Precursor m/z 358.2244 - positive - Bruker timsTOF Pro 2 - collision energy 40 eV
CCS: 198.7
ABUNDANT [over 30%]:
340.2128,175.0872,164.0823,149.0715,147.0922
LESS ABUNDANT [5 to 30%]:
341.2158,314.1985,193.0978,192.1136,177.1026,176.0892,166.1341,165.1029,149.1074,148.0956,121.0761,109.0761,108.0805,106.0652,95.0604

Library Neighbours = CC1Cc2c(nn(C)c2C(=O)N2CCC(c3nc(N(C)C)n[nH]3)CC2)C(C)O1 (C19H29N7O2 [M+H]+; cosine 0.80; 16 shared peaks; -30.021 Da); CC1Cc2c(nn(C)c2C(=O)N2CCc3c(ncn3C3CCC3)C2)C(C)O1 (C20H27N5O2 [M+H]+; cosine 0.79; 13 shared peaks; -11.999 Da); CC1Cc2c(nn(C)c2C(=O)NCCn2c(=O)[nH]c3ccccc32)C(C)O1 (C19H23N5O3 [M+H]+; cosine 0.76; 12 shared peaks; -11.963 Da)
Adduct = [M+H]+
Formula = C19H27N5O2
Precursor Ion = C19H28N5O2+
Neutral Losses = H2O (water) to 340.2128
Rdbe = 9
Smiles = CC1Cc2c(nn(C)c2C(=O)N2CCC(c3cncn3C)CC2)C(C)O1
